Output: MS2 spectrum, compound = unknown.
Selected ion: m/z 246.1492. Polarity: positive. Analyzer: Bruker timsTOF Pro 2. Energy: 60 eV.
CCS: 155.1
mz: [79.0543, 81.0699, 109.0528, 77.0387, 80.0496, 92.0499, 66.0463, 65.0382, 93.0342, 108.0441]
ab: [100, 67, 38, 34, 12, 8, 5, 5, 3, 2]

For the [M+H]+ case the neutral comes to 246.1492 - 1.0073 = 245.1419 Da.
My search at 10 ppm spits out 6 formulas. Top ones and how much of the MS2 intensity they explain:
C8H19N7S -1.4 ppm, 100%
C15H19NO2 +1.4 ppm, 100%
C12H20FNO3 -3.3 ppm, 84%
C10H20ClN5 +4.9 ppm, 85%
C8H16FN7O +7.7 ppm, 100%
The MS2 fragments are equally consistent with C15H19NO2 and with C8H19N7S; C15H19NO2 is the formula (+1.4 ppm, RDBE 7).
Fragment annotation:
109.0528 C6H7NO+, loss of C9H13O
81.0699 C6H9+, loss of C9H11NO2
80.0496 C5H6N+, loss of C10H14O2
79.0543 C6H7+, loss of C9H13NO2
77.0387 C6H5+, loss of C9H15NO2; phenyl
Substructures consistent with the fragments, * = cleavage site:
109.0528 *Nc1ccccc1O*
81.0699 *C1CC=CCC1
79.0543 *C1CC=CCC1
77.0387 *c1ccccc1*
Identification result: N-(2-ethoxyphenyl)cyclohex-3-ene-1-carboxamide (C15H19NO2) with SMILES C1CC=CCC1C(=O)Nc1ccccc1OCC.
